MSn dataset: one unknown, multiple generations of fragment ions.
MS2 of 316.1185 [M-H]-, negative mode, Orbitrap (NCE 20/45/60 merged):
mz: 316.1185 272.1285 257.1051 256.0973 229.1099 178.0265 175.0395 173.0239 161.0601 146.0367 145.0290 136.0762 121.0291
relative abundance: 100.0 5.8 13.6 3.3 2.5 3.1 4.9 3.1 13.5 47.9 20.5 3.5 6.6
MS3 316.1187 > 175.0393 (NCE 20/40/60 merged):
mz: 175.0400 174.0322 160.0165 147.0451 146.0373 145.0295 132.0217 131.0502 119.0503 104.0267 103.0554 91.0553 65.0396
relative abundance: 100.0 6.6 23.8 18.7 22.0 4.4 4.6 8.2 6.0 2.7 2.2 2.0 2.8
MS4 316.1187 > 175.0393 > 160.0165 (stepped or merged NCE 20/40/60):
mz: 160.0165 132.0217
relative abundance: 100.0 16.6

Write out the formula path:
C17H18NO5- -(C7H11NO2)-> C10H7O3- -(CH3)-> C9H4O3-
formula	C17H19NO5
name	1-(6-methoxy-2H-chromene-3-carbonyl)piperidine-4-carboxylic acid
smiles	COc1ccc2c(c1)C=C(C(=O)N1CCC(C(=O)O)CC1)CO2
